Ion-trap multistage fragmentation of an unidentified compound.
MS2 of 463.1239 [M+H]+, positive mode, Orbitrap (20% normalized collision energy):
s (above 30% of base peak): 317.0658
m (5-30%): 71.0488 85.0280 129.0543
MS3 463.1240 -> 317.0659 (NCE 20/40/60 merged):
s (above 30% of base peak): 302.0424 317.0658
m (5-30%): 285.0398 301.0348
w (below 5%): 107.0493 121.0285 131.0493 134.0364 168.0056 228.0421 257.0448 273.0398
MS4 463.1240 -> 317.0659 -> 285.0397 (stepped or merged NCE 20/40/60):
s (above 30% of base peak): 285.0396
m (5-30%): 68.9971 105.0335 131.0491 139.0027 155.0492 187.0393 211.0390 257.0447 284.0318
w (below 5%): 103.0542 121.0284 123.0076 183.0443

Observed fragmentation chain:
C22H23O11+ -(C6H10O4)-> C16H13O7+ -(CH4O)-> C15H9O6+
Q: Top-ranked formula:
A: C22H22O11
Q: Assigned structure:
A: COc1cc(O)c2c(=O)c(OC3OC(C)C(O)C(O)C3O)c(-c3ccc(O)cc3)oc2c1O
